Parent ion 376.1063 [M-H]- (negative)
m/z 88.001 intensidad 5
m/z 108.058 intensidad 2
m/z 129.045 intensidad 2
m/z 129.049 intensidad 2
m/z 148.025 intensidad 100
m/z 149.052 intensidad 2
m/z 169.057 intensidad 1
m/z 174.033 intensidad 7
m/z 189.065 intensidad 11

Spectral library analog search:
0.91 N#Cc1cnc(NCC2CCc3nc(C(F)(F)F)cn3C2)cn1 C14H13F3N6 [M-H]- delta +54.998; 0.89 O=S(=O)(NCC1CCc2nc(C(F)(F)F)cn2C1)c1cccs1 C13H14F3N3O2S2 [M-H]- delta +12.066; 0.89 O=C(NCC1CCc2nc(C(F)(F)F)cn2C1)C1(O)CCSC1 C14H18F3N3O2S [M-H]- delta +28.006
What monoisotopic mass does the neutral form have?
377.1133
Formulas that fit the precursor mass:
C14H18F3N5O2S (+0.7 ppm), C10H18F3N5O7 (-6.0 ppm), C14H15F4N5O3 (+6.6 ppm), C17H20F4NO2P (-8.5 ppm), C12H26F2N3O2PS2 (-9.6 ppm); 116 CHNOPSFCl formulas within 10 ppm
Molecular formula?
C14H18F3N5O2S
Formula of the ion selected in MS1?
C14H17F3N5O2S-
Major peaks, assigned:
189.065 C8H8F3N2-; 174.033 C5H8N3O2S-
Deduced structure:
Cc1nc(S(=O)(=O)NCC2CCc3nc(C(F)(F)F)cn3C2)cn1C
Instrument:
Bruker timsTOF Pro 2
Which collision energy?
60 eV
Collision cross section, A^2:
187.0
